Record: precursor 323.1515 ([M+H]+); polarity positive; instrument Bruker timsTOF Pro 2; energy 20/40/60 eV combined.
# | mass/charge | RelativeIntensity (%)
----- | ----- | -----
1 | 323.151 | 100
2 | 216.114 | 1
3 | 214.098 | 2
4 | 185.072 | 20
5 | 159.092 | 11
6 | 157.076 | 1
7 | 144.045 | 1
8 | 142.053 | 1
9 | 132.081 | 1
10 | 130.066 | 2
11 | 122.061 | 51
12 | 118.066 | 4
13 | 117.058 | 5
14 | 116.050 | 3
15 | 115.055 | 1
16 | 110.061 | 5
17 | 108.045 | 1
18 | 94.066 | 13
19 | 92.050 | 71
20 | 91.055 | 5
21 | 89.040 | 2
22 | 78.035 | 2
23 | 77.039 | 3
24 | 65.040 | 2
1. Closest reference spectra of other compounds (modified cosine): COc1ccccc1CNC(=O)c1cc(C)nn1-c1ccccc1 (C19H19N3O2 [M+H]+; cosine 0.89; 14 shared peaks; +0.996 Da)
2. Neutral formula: C18H18N4O2
3. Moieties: amide; methoxy; benzene ring; pyridine; pyrazole
4. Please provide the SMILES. COc1ncccc1CNC(=O)c1cc(C)n(-c2ccccc2)n1
5. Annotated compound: N-[(2-methoxypyridin-3-yl)methyl]-5-methyl-1-phenyl-1H-pyrazole-3-carboxamide
